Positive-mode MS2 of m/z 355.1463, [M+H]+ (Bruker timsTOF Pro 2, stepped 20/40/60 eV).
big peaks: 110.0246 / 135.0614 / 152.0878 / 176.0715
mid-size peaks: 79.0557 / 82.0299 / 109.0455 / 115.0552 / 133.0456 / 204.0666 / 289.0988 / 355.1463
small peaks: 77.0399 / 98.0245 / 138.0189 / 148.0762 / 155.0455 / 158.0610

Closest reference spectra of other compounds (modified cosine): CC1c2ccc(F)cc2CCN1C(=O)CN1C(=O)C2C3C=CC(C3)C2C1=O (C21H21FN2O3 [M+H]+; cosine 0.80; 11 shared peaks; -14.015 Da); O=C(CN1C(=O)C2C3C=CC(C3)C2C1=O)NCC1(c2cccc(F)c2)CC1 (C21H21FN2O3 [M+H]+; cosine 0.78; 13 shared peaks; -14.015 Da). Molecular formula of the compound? C20H19FN2O3. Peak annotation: 204.0666 C11H10NO3+; 152.0878 C9H11FN+; 135.0614 C9H8F+. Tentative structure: O=C(CN1C(=O)C2C3C=CC(C3)C2C1=O)NC1(c2ccc(F)cc2)CC1.
